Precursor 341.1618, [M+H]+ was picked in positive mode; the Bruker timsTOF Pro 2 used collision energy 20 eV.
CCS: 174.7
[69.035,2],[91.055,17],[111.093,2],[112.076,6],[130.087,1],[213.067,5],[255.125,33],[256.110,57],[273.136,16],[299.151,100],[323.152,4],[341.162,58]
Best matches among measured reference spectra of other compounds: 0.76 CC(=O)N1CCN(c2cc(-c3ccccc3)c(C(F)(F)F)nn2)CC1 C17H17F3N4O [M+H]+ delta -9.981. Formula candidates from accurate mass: C18H20N4O3 (+2.9 ppm), C12H22F2N4O5 (-3.8 ppm), C18H20F4N2 (-5.1 ppm), C13H21ClN8O (+5.4 ppm), C15H24N4O3S (-7.0 ppm); 48 CHNOPSFCl formulas within 10 ppm. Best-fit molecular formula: C18H20N4O3. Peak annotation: 299.151 C16H19N4O2+; 273.136 C14H17N4O2+; 256.110 C14H14N3O2+; 255.125 C14H15N4O+; 91.055 C7H7+. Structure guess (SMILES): CC1CC(=O)NCCN1C(=O)c1ccc(=O)n(Cc2ccccc2)n1.
